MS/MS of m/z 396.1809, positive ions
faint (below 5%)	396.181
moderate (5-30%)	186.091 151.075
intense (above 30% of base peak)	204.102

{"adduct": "[M+H]+", "neutral_mass": "395.1733", "formula": "C23H25NO5", "fragments": "204.102 C12H14NO2+; 186.091 C12H12NO+; 151.075 C9H11O2+", "smiles": "COc1ccc(CCC(=O)N2CCCC3(C2)OC(=O)c2ccccc23)c(OC)c1", "instrument": "Orbitrap ID-X", "collision_energy": "NCE 30%"}
